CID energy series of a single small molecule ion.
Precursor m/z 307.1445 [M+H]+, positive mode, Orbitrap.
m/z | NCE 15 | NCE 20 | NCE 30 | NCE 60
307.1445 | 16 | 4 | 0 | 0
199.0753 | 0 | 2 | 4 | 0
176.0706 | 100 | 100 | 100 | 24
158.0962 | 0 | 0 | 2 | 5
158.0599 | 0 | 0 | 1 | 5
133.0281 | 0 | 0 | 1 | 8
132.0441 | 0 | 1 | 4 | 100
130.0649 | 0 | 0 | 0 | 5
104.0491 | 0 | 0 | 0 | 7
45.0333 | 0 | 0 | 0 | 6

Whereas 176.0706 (C10H10NO2+) is the most intense fragment under gentle conditions, 132.0441 (C8H6NO+) prevails under harsh ones.
{"formula": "C19H18N2O2", "smiles": "Cn1cc(C2c3ccccc3C(=O)N2CCO)c2ccccc21"}
